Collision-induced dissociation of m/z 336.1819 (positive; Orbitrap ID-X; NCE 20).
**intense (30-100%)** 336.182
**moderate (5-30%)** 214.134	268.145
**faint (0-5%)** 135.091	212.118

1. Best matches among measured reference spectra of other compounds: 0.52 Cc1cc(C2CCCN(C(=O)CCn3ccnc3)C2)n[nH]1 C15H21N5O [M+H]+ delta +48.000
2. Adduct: [M+H]+
3. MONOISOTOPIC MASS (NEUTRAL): 335.1746
4. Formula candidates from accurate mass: C19H21N5O (0.0 ppm), C11H22F5N5O (+0.5 ppm), C11H23ClFN9 (-0.8 ppm); 14 CHNOPSFCl formulas within 5 ppm
5. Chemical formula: C19H21N5O
6. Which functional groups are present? amide, pyridine, piperidine, pyrazole
7. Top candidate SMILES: CC(C(=O)N1CCC(c2ccc3cccnc3n2)CC1)n1cccn1
